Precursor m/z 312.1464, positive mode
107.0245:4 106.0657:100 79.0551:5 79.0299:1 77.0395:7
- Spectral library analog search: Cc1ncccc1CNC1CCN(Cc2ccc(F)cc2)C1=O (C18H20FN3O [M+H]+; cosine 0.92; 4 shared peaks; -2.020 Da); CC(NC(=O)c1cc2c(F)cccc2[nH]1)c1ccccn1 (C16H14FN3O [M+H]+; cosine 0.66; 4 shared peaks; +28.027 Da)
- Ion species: [M+H]+
- Write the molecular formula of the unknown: C16H17N5O2
- Which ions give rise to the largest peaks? 106.0657 C7H8N+; 79.0551 C6H7+; 77.0395 C6H5+
- Groups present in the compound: amide, benzene ring, pyrimidine
- Structure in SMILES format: CCNC(=O)c1ccc(CNc2ncnc3onc(C)c23)cc1
- Which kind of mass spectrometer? Bruker timsTOF Pro 2
- Energy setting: 60 eV
- CCS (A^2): 183.5
